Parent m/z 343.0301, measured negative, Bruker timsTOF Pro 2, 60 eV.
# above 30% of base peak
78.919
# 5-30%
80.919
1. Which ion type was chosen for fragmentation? [M-H]-
2. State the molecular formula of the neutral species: C13H17BrN2O4
3. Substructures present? amide; furan; aryl bromide
4. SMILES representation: Cc1cc(Br)oc1C(=O)NCC1(C(N)=O)CCOCC1
